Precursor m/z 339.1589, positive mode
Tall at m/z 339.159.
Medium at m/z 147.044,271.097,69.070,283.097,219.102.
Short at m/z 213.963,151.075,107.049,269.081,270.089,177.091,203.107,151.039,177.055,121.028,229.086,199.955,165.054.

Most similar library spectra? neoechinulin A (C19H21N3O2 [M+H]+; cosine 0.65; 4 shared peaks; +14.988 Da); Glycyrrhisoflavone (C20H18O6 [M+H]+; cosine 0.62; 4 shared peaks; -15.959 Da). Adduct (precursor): [M+H]+. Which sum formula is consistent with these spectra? C21H22O4. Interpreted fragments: 271.097 C16H15O4+, 147.044 C9H7O2+, 69.070 C5H9+. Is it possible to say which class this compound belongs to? Flavonoids / Flavans. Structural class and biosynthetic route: Shikimates and Phenylpropanoids > Flavonoids > Flavanones. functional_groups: ketone, phenol, methoxy, benzene ring, prenyl. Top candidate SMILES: COc1cc2c(cc1CC=C(C)C)C(=O)CC(c1ccc(O)cc1)O2. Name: Bavachinin. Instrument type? Orbitrap ID-X. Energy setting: NCE 20%.
